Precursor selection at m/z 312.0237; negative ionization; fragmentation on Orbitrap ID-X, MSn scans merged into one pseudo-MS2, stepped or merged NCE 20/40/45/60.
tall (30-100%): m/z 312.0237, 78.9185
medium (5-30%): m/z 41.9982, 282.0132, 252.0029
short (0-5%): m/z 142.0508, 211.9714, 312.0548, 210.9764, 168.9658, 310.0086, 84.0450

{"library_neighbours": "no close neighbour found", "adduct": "[M-H]-", "formula": "C13H16BrNO3", "neutral_losses": "CH2O (formaldehyde) to 282.0132", "smiles": "Cc1c(Br)cccc1C(=O)NC1(CO)CCOC1"}
